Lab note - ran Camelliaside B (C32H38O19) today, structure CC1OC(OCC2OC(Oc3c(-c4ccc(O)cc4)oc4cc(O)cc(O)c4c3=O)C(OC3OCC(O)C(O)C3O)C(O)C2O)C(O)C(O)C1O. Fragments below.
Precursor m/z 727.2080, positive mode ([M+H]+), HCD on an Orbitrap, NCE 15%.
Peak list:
+++ (30-100%): 287.0552 [C15H11O6+] | ++ (5-30%): 449.1080 [C21H21O11+] | + (0-5%): 85.0281 [C4H5O2+]	129.0543 [C6H9O3+]	147.0649 [C6H11O4+]	225.0759 [C11H13O5+]
